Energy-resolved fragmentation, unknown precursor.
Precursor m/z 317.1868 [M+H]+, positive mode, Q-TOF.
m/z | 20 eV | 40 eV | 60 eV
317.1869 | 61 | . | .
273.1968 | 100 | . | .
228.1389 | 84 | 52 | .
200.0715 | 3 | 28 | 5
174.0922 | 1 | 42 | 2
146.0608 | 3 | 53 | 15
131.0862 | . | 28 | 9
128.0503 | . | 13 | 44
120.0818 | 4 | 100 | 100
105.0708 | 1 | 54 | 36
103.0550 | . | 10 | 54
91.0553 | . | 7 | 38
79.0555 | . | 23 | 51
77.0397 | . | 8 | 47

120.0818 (C8H10N+) becomes the base peak at high energy, while 273.1968 (C17H25N2O+) holds that role at low energy.
Fragments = 273.1968 C17H25N2O+; 228.1389 C15H18NO+; 200.0715 C12H10NO2+; 174.0922 C11H12NO+; 146.0608 C9H8NO+; 131.0862 C10H11+; 128.0503 C9H6N+; 120.0818 C8H10N+
Formula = C18H24N2O3
Smiles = CN(C)CCc1ccc(NC(=O)C2(C(=O)O)CC=CCC2)cc1
Name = 1-({4-[2-(dimethylamino)ethyl]phenyl}carbamoyl)cyclohex-3-ene-1-carboxylic acid
